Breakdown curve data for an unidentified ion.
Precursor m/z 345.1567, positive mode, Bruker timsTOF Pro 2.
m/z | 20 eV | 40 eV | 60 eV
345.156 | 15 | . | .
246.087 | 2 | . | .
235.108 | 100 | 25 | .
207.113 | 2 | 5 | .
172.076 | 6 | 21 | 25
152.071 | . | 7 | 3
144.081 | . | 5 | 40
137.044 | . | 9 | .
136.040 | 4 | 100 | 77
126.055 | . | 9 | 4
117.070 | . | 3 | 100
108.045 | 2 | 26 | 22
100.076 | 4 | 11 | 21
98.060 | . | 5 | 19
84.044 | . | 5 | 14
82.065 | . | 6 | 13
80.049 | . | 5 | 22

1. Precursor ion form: [M+H]+
2. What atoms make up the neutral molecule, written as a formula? C17H20N4O4
3. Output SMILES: CC1OCCN(C(=O)c2cc(C3CC3)no2)C1c1nc(C2CC2)no1
4. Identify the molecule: (2R,3S)-3-(3-cyclopropyl-1,2,4-oxadiazol-5-yl)-4-(3-cyclopropyl-1,2-oxazole-5-carbonyl)-2-methylmorpholine
